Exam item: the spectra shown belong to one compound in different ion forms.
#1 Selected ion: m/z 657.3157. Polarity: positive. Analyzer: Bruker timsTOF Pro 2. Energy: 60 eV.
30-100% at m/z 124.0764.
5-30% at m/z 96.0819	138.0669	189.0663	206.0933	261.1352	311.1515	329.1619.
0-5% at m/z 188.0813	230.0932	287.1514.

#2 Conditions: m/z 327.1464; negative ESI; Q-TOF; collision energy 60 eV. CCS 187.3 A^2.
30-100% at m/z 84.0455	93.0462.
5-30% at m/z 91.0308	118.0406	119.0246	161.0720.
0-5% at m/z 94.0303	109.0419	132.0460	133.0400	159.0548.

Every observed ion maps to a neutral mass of 328.1542 from 657.3157 as [2M+H]+, 328.1537 from 327.1464 as [M-H]-.
Give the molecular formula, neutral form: C17H20N4O3
Product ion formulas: from the [M-H]- precursor, 161.0720 C9H9N2O-, 119.0246 C6H3N2O-, 118.0406 C6H4N3-, 93.0462 C5H5N2-, 84.0455 C4H6NO-
Annotation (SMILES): O=C(NC1CC(=O)N(C2CC2)C1)c1ccnc(NC(=O)C2CC2)c1
